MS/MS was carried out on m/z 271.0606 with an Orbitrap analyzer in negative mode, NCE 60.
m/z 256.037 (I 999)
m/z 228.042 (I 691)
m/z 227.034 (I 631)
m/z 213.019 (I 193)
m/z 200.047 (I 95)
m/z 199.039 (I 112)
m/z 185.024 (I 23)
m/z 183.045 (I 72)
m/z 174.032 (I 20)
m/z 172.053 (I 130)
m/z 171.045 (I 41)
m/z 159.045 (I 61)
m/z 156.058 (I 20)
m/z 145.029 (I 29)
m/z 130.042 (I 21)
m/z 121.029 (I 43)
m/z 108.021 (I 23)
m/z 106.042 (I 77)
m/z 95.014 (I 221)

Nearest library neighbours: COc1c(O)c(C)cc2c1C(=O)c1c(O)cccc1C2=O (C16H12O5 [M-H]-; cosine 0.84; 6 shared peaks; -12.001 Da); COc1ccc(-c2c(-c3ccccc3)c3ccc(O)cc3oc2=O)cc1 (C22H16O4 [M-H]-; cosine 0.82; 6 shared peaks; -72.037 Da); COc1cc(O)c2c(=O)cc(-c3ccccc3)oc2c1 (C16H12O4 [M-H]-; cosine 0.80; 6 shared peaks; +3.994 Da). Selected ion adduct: [M-H]-. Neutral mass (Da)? 272.0685. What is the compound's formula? C15H12O5. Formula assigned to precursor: C15H11O5-. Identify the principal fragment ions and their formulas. 256.037 C14H8O5-; 228.042 C13H8O4-; 227.034 C13H7O4-. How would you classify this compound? 1-benzopyrans. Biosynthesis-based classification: Polyketides > Xanthones > Methyl xanthones. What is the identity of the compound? Griseoxanthone C. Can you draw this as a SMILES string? COc1cc(O)c2c(=O)c3c(C)cc(O)cc3oc2c1. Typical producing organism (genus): Penicillium.
